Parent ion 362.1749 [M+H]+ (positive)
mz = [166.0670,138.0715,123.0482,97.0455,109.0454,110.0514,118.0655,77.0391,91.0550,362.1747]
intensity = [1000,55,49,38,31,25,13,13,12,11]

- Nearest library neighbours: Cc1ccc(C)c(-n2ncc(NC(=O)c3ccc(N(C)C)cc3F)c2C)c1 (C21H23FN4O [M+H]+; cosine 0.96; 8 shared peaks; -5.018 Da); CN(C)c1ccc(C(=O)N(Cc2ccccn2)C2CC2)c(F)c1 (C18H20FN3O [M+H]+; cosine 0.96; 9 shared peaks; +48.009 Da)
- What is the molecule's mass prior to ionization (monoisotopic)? 361.1663
- Formula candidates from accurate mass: C23H23NO3 (-0.5 ppm), C16H20FN7O2 (+3.8 ppm), C19H19N7O (+7.0 ppm); 63 CHNOPSFCl formulas within 10 ppm
- Formula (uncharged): C16H20FN7O2
- Fragment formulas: 166.0670 C9H9FNO+, 138.0715 C8H9FN+, 123.0482 C7H6FN+, 109.0454 C7H6F+, 97.0455 C6H6F+
- Compound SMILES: CN(C)c1ccc(C(=O)N2CCN(C(=O)Cn3cnnn3)CC2)c(F)c1
- MS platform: Bruker timsTOF Pro 2
- Collision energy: stepped 20/40/60 eV
- CCS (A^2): 179.5
